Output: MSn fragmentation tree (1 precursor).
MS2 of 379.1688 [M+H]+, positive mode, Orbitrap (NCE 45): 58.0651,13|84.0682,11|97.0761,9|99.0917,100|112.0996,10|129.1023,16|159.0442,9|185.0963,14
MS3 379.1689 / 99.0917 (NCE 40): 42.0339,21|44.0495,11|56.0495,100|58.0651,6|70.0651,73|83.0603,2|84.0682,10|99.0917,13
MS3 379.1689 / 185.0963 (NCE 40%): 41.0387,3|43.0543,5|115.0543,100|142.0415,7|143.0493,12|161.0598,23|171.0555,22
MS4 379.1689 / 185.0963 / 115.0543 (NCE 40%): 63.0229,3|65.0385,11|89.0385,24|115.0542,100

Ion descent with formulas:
C19H27N2O4S+, minus C14H16O4S gives C5H11N2+
C19H27N2O4S+, minus C6H14N2O3S gives C13H13O+, minus C4H6O gives C9H7+
Provide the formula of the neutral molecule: C19H26N2O4S
Proposed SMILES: CCCOc1ccc2cc(S(=O)(=O)N3CCN(CCO)CC3)ccc2c1
